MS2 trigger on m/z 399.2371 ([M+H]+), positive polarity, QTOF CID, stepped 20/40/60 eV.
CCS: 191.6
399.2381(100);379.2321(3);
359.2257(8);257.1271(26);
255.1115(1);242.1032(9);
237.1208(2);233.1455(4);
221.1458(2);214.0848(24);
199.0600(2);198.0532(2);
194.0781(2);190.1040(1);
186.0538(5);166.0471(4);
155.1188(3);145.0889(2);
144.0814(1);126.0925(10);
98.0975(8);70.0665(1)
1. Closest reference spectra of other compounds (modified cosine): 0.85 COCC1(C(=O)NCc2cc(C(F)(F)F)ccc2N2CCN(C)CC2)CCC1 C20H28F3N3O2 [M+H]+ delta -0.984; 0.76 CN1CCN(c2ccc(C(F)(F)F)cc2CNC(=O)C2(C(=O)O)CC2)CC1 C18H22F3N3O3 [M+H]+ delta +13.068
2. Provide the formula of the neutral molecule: C20H29F3N4O
3. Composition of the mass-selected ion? C20H30F3N4O+
4. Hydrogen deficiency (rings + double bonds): 7
5. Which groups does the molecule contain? amide; secondary amine; tertiary amine; aniline nitrogen; benzene ring; piperidine; piperazine
6. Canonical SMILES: CC1NCCCC1C(=O)NCc1cc(C(F)(F)F)ccc1N1CCN(C)CC1
